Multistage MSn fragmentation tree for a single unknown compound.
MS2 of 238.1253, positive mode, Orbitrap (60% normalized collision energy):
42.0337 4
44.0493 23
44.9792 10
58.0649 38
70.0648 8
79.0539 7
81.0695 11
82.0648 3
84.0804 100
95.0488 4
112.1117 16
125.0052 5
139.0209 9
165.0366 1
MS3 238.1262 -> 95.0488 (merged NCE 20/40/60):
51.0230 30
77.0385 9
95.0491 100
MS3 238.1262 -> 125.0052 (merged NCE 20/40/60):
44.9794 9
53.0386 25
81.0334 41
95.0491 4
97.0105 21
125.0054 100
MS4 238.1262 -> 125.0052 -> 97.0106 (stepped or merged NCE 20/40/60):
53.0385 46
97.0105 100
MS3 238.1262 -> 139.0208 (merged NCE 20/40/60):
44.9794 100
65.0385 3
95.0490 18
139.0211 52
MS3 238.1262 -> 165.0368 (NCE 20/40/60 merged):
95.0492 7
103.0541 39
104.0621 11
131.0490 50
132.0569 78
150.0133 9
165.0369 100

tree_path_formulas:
C13H20NOS+ -(C7H13NS)-> C6H7O+
C13H20NOS+ -(C7H15N)-> C6H5OS+ -(CO)-> C5H5S+
C13H20NOS+ -(C6H13N)-> C7H7OS+
C13H20NOS+ -(C4H11N)-> C9H9OS+
Q: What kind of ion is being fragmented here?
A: [M+H]+
Q: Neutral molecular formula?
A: C13H19NOS
Q: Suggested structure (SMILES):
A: C(CSc1ccc(O)cc1)C1CCCN1C
